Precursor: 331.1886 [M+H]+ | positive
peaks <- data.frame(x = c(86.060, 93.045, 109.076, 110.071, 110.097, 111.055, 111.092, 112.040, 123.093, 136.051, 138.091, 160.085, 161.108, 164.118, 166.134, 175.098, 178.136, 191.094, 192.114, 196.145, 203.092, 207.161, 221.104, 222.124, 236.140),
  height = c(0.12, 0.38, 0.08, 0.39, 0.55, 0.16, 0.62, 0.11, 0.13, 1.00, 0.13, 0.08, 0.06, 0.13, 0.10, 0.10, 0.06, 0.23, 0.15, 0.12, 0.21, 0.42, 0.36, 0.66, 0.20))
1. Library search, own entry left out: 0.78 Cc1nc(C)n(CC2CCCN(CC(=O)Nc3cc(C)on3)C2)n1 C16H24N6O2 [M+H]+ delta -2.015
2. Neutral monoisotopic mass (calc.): 330.1804
3. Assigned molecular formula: C16H22N6O2
4. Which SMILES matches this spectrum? Cc1nccc(NC(=O)NC2CCOC2c2c(C)nn(C)c2C)n1
5. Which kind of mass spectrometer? Bruker timsTOF Pro 2
6. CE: 40 eV
7. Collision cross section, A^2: 177.6
